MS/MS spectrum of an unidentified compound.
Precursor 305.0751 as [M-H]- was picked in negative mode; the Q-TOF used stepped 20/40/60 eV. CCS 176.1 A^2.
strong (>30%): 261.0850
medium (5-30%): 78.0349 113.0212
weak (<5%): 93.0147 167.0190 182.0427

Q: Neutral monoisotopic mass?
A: 306.0816
Q: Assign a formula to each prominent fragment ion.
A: 261.0850 C14H11F2N2O-, 182.0427 C9H6F2NO-, 113.0212 C6H3F2-, 78.0349 C5H4N-
Q: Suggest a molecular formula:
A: C15H12F2N2O3
Q: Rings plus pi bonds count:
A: 10
Q: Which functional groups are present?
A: carboxylic acid; amide; benzene ring; pyridine; aryl fluoride
Q: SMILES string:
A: CC(NC(=O)c1cccc(C(=O)O)n1)c1ccc(F)c(F)c1
Q: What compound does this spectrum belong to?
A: 6-{[1-(3,4-difluorophenyl)ethyl]carbamoyl}pyridine-2-carboxylic acid
